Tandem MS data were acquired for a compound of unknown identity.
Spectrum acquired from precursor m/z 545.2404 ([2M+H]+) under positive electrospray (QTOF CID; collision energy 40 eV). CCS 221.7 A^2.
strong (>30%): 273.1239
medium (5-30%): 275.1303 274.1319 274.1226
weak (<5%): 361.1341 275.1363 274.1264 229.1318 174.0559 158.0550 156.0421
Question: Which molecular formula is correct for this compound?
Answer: C15H16N2O3
Question: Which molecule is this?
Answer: 2-[1-(isoquinolin-8-yl)-N-propylformamido]acetic acid
Question: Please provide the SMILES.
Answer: CCCN(CC(=O)O)C(=O)c1cccc2ccncc12
